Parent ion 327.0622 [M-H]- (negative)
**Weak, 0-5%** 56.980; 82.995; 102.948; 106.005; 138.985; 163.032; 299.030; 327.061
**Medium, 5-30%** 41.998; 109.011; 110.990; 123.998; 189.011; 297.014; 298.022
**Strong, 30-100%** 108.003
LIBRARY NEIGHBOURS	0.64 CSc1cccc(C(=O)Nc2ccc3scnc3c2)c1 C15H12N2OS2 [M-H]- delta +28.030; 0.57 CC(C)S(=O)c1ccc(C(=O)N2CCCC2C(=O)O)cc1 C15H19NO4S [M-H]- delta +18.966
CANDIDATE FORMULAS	C10H13FN8S2 (+1.9 ppm), C17H16N2OS2 (-2.8 ppm), C12H19F2O4PS (-4.6 ppm); 47 CHNOPSFCl formulas within 5 ppm
FORMULA	C17H16N2OS2
GROUPS	amide, thioether, benzene ring, thiazole
SMILES	S(CC)c1cccc(C(=O)Nc2ccc3nc(C)sc3c2)c1
INSTRUMENT	Orbitrap ID-X
COLLISION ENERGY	NCE 45%
